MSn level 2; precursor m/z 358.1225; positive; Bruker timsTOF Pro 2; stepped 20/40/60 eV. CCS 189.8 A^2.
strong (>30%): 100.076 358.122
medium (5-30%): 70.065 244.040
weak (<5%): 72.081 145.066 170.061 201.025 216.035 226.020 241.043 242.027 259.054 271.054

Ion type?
[M+H]+
Give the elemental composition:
C18H19N3O3S
Any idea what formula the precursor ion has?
C18H20N3O3S+
Are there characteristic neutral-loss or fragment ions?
100.076 = methylene-morpholinium
2D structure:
COc1ccc(-c2cc3nc(CN4CCOCC4)[nH]c(=O)c3s2)cc1
Compound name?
6-(4-methoxyphenyl)-2-[(morpholin-4-yl)methyl]-3H,4H-thieno[3,2-d]pyrimidin-4-one
